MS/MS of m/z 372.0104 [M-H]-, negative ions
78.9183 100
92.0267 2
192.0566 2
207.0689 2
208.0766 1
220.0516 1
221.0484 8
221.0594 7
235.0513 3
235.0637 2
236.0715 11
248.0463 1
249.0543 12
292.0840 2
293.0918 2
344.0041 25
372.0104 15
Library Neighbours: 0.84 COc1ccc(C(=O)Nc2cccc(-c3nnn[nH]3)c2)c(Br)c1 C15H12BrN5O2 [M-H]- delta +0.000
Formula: C15H12BrN5O2
Fragments: 78.9183 Br-
Diagnostic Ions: 78.9183 = bromide
Smiles: COc1ccc(Br)c(C(=O)Nc2cccc(-c3nn[nH]n3)c2)c1
Instrument: Orbitrap ID-X, MSn scans merged into one pseudo-MS2
Collision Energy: stepped or merged NCE 20/30/40/60
